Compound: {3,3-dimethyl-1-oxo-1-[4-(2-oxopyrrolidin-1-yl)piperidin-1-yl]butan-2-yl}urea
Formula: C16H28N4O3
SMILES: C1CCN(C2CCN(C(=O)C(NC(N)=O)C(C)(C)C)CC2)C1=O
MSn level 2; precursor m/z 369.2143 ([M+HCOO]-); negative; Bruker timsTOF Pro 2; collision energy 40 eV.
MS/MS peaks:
BEGIN PEAKS
• 94.0402	0.070 C4H4N3-
• 118.0426	0.104 C6H4N3-
• 127.0887	0.147 C6H11N2O-
• 155.0824	1.000 C7H11N2O2-
• 171.1771	0.024
• 323.2077	0.201 C16H27N4O3-
END PEAKS
